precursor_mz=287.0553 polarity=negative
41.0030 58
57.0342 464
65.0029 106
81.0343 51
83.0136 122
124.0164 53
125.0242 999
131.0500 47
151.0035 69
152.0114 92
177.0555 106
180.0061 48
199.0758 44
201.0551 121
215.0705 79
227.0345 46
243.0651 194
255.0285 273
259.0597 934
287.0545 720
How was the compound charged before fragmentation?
[M-H]-
Neutral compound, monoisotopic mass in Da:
288.0634
Candidate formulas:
C10H12F4O5 (+1.7 ppm), C12H4N10 (+1.9 ppm), C15H12O6 (-2.8 ppm); 25 CHNOPSFCl formulas within 5 ppm
Determine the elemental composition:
C15H12O6
Name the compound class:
Auronols
Resolved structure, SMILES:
O=C1c2c(O)cc(O)cc2OC1(O)Cc1ccc(O)cc1
Title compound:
Maesopsin
Which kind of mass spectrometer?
Orbitrap ID-X
CE:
merged NCE 20/30/60
